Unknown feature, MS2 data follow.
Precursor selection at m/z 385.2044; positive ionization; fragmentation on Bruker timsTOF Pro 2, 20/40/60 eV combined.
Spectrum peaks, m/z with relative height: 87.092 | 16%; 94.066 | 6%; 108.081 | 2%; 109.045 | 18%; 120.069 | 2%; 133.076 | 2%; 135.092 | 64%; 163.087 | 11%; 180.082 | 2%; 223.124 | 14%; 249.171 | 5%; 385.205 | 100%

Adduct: [M+H]+
Formula: C21H25FN4O2
Smiles: Cn1ncc2c1CC(C(=O)N1CCN(C(=O)Cc3ccccc3F)CC1)CC2
